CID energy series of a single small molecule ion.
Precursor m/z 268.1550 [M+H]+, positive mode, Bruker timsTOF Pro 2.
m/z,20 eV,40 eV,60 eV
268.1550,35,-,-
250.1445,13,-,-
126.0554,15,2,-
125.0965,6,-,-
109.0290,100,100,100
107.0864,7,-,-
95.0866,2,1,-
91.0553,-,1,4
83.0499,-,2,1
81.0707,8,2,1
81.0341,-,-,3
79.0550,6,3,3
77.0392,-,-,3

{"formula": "C14H21NO4", "smiles": "Cc1occc1C(=O)NC(CCO)C1CCOCC1"}
